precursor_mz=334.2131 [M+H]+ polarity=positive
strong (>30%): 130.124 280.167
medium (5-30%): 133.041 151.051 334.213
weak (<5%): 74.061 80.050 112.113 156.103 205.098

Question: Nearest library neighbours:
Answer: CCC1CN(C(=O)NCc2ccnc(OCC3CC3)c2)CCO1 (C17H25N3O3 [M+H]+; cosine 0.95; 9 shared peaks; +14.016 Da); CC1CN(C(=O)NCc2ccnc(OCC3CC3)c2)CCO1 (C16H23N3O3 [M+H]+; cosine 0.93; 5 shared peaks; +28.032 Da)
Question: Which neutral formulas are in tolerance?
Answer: C18H27N3O3 (+1.7 ppm), C13H27F4N3O2 (+5.7 ppm), C16H26F3N3O (+9.1 ppm); 18 CHNOPSFCl formulas within 10 ppm
Question: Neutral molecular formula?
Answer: C18H27N3O3
Question: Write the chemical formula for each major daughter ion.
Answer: 280.167 C14H22N3O3+, 205.098 C11H13N2O2+, 151.051 C7H7N2O2+, 133.041 C7H5N2O+, 130.124 C7H16NO+
Question: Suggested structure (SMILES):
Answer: CCCC1CN(C(=O)NCc2ccnc(OCC3CC3)c2)CCO1
Question: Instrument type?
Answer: Bruker timsTOF Pro 2
Question: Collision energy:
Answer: stepped 20/40/60 eV
Question: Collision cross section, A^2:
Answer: 189.8
